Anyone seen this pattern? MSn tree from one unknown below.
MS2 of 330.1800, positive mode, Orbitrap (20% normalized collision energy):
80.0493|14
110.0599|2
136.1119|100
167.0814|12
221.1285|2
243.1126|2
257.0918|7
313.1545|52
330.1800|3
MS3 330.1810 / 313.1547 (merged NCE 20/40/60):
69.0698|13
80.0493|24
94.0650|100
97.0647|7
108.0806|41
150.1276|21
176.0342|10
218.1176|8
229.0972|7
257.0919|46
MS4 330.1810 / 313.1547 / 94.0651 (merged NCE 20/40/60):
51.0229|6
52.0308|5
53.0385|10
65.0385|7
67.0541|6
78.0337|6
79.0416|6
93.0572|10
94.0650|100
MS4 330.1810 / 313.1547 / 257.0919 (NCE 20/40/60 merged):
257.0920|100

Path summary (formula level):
C18H24N3O3+, minus H3N gives C18H21N2O3+, minus C12H13NO3 gives C6H8N+
C18H24N3O3+, minus H3N gives C18H21N2O3+, minus C4H8 gives C14H13N2O3+
{"adduct": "[M+H]+", "formula": "C18H23N3O3", "smiles": "COc1ccc(C(N)=O)cc1NC(=O)C(CC(C)C)n1cccc1"}
